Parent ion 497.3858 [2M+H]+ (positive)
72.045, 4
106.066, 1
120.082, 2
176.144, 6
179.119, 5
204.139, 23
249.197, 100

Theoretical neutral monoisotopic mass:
248.1889
Top-ranked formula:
C15H24N2O
In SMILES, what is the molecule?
Cc1c(NCC(C)(C)C)cccc1C(=O)N(C)C
Instrument:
Bruker timsTOF Pro 2
Energy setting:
stepped 20/40/60 eV
Collision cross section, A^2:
230.9
